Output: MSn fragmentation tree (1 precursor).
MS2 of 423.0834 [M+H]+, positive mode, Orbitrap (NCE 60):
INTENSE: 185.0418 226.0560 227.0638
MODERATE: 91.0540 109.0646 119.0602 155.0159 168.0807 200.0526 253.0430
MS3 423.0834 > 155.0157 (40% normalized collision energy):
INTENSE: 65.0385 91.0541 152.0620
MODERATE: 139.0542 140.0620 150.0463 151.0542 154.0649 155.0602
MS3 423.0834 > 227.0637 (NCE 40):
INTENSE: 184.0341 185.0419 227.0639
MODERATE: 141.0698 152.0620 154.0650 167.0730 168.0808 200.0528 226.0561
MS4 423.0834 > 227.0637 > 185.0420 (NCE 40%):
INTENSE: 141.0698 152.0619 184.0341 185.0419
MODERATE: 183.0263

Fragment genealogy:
C22H19N2O3S2+ -(C15H12N2OS)-> C7H7O2S+
C22H19N2O3S2+ -(C9H8O3S)-> C13H11N2S+ -(CH2N2)-> C12H9S+
1. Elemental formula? C22H18N2O3S2
2. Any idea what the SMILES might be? c1cc(C)ccc1S(=O)(=O)CC(=O)Nc1nc(-c2ccc3ccccc3c2)cs1
